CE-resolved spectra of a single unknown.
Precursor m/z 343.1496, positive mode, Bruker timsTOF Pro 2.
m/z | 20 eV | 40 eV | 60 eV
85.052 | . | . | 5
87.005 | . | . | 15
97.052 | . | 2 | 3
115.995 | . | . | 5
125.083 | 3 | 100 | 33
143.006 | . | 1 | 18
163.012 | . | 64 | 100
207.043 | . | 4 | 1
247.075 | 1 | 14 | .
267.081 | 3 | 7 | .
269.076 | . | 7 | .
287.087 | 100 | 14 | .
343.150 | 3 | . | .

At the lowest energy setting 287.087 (C10H10F3N6O+) is the base peak; at the highest, 163.012 (C5H2F3N2O+) is.
adduct: [M+H]+
fragments: 287.087 C10H10F3N6O+, 247.075 C10H8FN6O+, 163.012 C5H2F3N2O+, 143.006 C5HF2N2O+, 125.083 C5H9N4+
formula: C14H17F3N6O
smiles: CC(C)(C)n1ncc(C(=O)Nc2nncn2C2CC2)c1C(F)(F)F
